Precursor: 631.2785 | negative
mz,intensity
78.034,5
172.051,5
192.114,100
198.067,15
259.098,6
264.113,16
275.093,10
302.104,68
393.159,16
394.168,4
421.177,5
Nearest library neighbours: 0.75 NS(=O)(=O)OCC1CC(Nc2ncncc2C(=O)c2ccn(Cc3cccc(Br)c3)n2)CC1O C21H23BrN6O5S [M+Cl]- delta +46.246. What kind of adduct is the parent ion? [M+HCOO]-. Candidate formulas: C34H34N8O2 (-0.3 ppm), C31H40F6N2S (-2.3 ppm), C39H39FN2S (-2.6 ppm); 226 CHNOPSFCl formulas within 5 ppm. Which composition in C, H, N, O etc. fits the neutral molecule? C34H34N8O2. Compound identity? PDGFRalpha kinase inhibitor 1. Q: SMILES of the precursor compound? Cc1ccc(NC(=O)c2ccc(CN(CCN(C)C)C(=O)c3cccnc3)cc2)cc1Nc1nccc(-c2cccnc2)n1. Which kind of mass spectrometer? Orbitrap ID-X. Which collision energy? 60% (normalized).
